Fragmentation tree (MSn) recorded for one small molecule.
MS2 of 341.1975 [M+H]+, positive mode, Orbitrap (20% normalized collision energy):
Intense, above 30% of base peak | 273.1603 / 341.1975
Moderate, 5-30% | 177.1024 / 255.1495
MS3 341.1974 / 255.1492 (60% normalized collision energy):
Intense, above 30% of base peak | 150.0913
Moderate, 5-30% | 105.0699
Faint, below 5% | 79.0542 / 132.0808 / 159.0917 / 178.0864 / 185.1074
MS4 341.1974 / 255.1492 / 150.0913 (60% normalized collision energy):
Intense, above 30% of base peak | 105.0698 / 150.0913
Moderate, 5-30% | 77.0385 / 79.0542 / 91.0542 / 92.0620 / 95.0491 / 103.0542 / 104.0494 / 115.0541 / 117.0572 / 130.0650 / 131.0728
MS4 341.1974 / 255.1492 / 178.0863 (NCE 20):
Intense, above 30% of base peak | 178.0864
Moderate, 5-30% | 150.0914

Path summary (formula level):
C19H25N4O2+, minus C3H6N2O gives C16H19N2O+, minus C7H7N gives C9H12NO+
- Which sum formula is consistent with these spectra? C19H24N4O2
- Structure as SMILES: c1nccn1CC1CC(O)C(NC(=O)c2cc3c(cn2)CCCC3)C1
